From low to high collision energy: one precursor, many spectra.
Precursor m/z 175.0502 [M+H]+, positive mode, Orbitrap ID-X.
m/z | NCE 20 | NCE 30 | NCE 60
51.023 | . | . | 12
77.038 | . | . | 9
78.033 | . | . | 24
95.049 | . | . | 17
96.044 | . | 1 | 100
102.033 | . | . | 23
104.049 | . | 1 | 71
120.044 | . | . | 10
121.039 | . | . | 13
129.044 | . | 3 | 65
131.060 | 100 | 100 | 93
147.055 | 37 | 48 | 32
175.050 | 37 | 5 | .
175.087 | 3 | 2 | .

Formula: C9H6N2O2
Smiles: O=C(O)c1ccc2cnccc2n1
